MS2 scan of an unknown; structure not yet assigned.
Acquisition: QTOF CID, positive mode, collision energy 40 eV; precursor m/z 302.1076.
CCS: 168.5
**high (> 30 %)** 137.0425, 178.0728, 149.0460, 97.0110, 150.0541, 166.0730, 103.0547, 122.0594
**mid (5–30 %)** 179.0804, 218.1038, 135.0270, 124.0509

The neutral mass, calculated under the [M+H]+ assumption, is 302.1076 - 1.0073 = 301.1003 Da.
36 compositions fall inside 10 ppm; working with C14H15N5OS (+2.0 ppm; RDBE 10).
Identify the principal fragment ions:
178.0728 C7H8N5O+, loss of C7H8S
150.0541 C6H6N4O+, loss of C8H10NS
149.0460 C6H5N4O+, loss of C8H11NS
137.0425 C8H9S+, loss of C6H7N5O
97.0110 C5H5S+, loss of C9H11N5O
Fragmentation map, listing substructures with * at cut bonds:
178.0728 *CN(*)c1nc2c(cnn2C)c(=O)[nH]1
150.0541 *c1nc2c(cnn2C)c(=O)[nH]1
149.0460 *c1nc2c(cnn2C)c(=O)[nH]1
137.0425 *CCCC(*)c1cccs1
Formula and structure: C14H15N5OS; Cn1ncc2c(=O)[nH]c(N3CCCC3c3cccs3)nc21
Similar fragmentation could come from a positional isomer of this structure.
